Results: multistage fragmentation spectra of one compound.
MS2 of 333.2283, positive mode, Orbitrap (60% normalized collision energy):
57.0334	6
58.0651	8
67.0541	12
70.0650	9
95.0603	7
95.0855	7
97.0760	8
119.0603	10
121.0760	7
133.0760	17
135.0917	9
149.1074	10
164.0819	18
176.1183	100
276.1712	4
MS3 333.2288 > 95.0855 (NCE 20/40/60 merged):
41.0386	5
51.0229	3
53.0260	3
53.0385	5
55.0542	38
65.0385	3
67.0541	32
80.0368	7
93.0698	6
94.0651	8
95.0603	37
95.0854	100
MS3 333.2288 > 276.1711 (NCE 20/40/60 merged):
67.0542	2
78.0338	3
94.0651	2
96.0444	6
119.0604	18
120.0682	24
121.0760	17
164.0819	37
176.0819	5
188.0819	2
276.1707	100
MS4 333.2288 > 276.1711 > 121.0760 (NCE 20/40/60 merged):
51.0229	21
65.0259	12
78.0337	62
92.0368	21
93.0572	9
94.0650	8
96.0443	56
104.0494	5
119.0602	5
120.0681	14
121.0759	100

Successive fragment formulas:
C18H29N4O2+ -(C11H18N4O2)-> C7H11+
C18H29N4O2+ -(C3H7N)-> C15H22N3O2+ -(C8H13NO2)-> C7H9N2+
1. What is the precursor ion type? [M+H]+
2. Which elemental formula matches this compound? C18H28N4O2
3. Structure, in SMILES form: CN1CCN(c2cccc(C(=O)NCC3(C)CCCCO3)n2)CC1
